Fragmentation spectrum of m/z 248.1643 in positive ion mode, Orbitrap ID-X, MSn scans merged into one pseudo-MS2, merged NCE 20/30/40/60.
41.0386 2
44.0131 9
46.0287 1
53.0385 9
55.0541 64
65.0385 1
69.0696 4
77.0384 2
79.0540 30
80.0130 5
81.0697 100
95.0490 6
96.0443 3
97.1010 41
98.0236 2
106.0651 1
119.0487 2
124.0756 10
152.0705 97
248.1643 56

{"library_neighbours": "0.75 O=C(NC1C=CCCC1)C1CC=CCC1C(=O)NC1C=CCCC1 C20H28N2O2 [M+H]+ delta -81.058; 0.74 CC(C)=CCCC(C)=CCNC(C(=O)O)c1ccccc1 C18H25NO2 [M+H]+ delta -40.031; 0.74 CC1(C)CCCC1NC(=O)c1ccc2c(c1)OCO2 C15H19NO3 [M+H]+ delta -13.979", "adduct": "[M+H-H2O]+", "candidate_formulas": "C15H23NO3 (-0.8 ppm), C10H24ClN5O (+2.5 ppm), C9H24N5O2P (+3.1 ppm), C8H23N7OS (-3.4 ppm); 5 CHNOPSFCl formulas within 5 ppm", "formula": "C15H23NO3", "fragments": "152.0705 C8H10NO2+; 81.0697 C6H9+; 55.0541 C4H7+", "smiles": "C(=O)(NC1CCC(C)CC1)C1CC=CCC1C(=O)O"}
